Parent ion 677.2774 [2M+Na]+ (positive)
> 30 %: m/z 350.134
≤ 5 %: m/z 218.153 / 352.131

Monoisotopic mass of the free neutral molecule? 327.1439
Molecular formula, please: C15H25N3OS2
Index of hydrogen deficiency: 5
Which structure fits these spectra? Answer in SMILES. Cc1nnc(SC(C(=O)N(C)C2CCCCC2)C(C)C)s1
Instrument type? Bruker timsTOF Pro 2
Collision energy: 20/40/60 eV combined
CCS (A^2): 253.6
